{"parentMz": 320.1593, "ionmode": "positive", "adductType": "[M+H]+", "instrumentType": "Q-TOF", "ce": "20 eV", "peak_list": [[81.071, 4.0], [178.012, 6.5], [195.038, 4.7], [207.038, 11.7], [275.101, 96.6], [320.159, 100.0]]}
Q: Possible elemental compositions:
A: C14H20F3N3O2 (+4.0 ppm), C8H23ClFN7O3 (-4.6 ppm), C11H24F3N3O2S (-6.6 ppm), C15H26ClNO4 (-9.4 ppm); 31 CHNOPSFCl formulas within 10 ppm
Q: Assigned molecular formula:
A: C14H20F3N3O2
Q: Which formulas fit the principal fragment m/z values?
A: 275.101 C12H14F3N2O2+, 207.038 C7H6F3N2O2+, 195.038 C6H6F3N2O2+, 178.012 C6H3F3NO2+, 81.071 C6H9+
Q: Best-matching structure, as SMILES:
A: Cc1noc(C(F)(F)F)c1C(=O)NCC1(N(C)C)CCCC1
Q: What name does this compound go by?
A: N-{[1-(dimethylamino)cyclopentyl]methyl}-3-methyl-5-(trifluoromethyl)-1,2-oxazole-4-carboxamide
